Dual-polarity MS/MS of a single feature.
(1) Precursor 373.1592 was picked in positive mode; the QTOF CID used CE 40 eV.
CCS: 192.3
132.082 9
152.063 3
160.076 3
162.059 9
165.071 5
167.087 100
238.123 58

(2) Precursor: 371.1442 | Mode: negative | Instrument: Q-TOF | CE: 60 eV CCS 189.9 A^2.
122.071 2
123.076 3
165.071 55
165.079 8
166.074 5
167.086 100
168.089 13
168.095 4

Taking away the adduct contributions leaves 372.1519 from 373.1592 as [M+H]+, 372.1515 from 371.1442 as [M-H]-.
FORMULA	C20H24N2O3S
FRAGMENTS	from the [M-H]- precursor, 168.095 C13H12-; 167.086 C13H11-; 165.071 C13H9-
SMILES	O=C(NCCN1CCS(=O)(=O)CC1)C(c1ccccc1)c1ccccc1
